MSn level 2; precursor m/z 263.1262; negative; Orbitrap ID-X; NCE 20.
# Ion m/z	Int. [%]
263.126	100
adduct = [M-H]-
neutral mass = 264.1335
formula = C11H16N6O2
